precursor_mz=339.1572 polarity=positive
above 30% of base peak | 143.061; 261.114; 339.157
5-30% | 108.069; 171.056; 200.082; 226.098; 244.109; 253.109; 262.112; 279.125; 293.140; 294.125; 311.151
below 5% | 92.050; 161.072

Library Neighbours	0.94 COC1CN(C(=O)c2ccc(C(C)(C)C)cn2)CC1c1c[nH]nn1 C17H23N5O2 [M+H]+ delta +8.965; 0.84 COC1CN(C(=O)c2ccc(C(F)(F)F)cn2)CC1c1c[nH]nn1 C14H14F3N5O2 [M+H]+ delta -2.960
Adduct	[M+H]+
Neutral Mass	338.1491
Formula	C17H18N6O2
Fragments	244.109 C13H14N3O2+, 226.098 C13H12N3O+, 200.082 C11H10N3O+, 171.056 C10H7N2O+, 161.072 C9H9N2O+, 143.061 C9H7N2+, 108.069 C6H8N2+
Smiles	COC1CN(C(=O)c2cc(-n3cccc3)ccn2)CC1c1c[nH]nn1
Instrument	Bruker timsTOF Pro 2
Collision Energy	20 eV
Ccs	181.2
